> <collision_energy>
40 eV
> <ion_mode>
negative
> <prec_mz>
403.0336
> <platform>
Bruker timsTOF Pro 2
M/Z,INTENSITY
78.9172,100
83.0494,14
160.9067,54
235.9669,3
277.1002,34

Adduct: [M+HCOO]-
Formula: C14H19BrN2O2S
Smiles: CC1(C2CC2)CN(C(=O)NCc2ccc(Br)s2)CCO1
Name: N-[(5-bromothiophen-2-yl)methyl]-2-cyclopropyl-2-methylmorpholine-4-carboxamide
